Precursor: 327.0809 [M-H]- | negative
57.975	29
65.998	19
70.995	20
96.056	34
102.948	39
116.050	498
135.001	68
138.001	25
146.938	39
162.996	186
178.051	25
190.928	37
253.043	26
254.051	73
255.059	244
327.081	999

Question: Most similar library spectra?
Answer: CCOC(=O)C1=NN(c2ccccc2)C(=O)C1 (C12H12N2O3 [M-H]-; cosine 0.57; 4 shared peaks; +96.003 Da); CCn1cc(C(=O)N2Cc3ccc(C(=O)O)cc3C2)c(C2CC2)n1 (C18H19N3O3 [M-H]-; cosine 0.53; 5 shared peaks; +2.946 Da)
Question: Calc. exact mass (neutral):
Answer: 328.0882
Question: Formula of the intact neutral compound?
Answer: C17H16N2O3S
Question: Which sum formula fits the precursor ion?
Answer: C17H15N2O3S-
Question: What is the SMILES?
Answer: CCOC(=O)c1sc2nc(Cc3ccccc3)[nH]c(=O)c2c1C
Question: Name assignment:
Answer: ethyl 2-benzyl-5-methyl-4-oxo-3,4-dihydrothieno[2,3-d]pyrimidine-6-carboxylate
Question: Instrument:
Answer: Orbitrap ID-X
Question: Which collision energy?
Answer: merged NCE 20/60
